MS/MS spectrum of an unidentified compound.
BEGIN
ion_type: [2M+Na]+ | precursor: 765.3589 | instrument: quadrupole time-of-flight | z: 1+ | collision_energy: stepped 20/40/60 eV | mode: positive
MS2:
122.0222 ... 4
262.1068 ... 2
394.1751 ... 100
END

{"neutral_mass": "371.1845", "precursor_ion": "C40H50N6NaO8+", "fragments": "122.0222 C4H5NNaO2+", "formula": "C20H25N3O4", "rdbe": "10", "groups": "carboxylic acid, amide, benzene ring", "smiles": "Cc1ccc(-c2noc(CCC(=O)NC3CCCCCC3C(=O)O)n2)cc1"}
